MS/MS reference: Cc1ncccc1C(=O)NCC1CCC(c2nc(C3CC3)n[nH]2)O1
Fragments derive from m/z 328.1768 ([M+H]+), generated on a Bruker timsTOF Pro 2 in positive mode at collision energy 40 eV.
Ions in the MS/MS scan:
120.0449|100; 92.0501|62; 174.1034|35; 192.1144|17; 162.1032|6; 148.0880|5; 138.0669|5; 150.1031|4; 136.0874|3; 164.1189|3; 138.0556|3; 110.0718|2
